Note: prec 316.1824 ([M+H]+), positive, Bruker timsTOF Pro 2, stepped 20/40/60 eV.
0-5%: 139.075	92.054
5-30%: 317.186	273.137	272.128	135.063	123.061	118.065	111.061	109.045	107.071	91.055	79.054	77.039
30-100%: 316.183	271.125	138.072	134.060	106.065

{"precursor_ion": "C18H23FN3O+", "fragments": "271.125 C16H16FN2O+; 138.072 C8H9FN+; 134.060 C8H8NO+; 123.061 C8H8F+; 106.065 C7H8N+", "neutral_losses": "C2H7N (dimethylamine or ethylamine) to 271.125", "formula": "C18H22FN3O", "smiles": "Cc1ccc(CC(=O)NCc2ccc(CN(C)C)c(F)c2)cn1"}
